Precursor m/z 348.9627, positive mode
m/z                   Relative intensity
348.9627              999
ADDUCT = [M+H]+
FORMULA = C12H10Cl2N2O2S2
PRECURSOR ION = C12H11Cl2N2O2S2+
INSTRUMENT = Orbitrap ID-X
COLLISION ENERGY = 20% (normalized)
